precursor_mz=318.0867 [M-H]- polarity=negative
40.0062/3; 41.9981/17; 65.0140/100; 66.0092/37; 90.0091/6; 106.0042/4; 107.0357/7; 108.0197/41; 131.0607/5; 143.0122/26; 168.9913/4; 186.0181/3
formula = C13H14ClN7O
fragments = 143.0122 C4H4ClN4-, 107.0357 C4H3N4-, 90.0091 C4N3-, 66.0092 C2N3-, 41.9981 CNO-
class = Diazines / Pyrazines
smiles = NC(=NCc1ccccc1)NC(=O)c1nc(Cl)c(N)nc1N
name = Benzamil
instrument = Orbitrap ID-X
collision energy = NCE 60%
